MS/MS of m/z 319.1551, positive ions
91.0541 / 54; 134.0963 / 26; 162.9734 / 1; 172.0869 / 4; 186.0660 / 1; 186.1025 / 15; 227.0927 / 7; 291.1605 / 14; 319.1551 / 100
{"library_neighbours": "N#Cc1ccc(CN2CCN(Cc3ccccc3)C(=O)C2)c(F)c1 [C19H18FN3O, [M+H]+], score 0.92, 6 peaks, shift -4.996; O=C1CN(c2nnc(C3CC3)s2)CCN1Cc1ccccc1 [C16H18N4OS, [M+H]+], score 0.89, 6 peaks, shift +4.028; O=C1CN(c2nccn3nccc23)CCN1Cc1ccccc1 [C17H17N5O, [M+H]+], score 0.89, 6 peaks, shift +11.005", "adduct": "[M+H]+", "candidate_formulas": "C11H19F5N4O (-0.2 ppm), C19H18N4O (-0.7 ppm), C8H23FN6O4S (-2.3 ppm), C13H23ClF4N2 (-2.4 ppm), C12H15FN10 (+4.1 ppm); 21 CHNOPSFCl formulas within 5 ppm", "formula": "C19H18N4O", "fragments": "186.1025 C11H12N3+; 134.0963 C9H12N+; 91.0541 C7H7+", "diagnostic_ions": "91.0541 = benzyl/tropylium", "smiles": "O=C1CN(c2cnc3ccccc3n2)CCN1Cc1ccccc1", "instrument": "Orbitrap ID-X", "collision_energy": "NCE 20%"}
